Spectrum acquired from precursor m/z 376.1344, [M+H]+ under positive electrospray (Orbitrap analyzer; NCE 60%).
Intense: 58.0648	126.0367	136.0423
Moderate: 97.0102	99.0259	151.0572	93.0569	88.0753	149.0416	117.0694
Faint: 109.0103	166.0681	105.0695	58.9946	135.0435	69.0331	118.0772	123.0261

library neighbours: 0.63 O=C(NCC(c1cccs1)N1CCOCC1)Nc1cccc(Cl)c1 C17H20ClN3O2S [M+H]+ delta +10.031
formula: C15H25N3O4S2
smiles: CC(C)(NS(C)(=O)=O)C(=O)NCC(c1cccs1)N1CCOCC1
